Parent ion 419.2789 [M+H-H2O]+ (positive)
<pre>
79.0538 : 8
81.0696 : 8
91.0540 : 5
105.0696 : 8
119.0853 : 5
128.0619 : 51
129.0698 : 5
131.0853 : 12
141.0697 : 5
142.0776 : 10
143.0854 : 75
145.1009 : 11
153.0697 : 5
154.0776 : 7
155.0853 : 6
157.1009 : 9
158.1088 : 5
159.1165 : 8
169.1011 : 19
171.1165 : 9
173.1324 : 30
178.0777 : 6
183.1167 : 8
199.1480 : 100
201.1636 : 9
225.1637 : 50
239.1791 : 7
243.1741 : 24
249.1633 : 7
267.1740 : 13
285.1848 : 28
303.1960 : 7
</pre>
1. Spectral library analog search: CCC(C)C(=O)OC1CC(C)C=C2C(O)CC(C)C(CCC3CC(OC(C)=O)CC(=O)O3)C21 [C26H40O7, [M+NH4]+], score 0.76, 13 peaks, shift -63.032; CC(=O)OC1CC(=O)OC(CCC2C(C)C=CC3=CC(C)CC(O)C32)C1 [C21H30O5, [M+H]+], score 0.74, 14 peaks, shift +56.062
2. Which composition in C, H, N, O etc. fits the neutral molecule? C25H40O6
3. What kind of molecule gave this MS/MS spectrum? Medium-chain hydroxy acids and derivatives
4. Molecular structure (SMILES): OC(=O)CC(O)CC(O)CCC1C(C)C=CC2=CC(C)CC(OC(=O)C(C)(C)CC)C21
5. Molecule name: Simvastatin acid
6. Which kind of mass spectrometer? Orbitrap ID-X, MSn scans merged into one pseudo-MS2
7. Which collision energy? NCE 15/20/40/60 merged
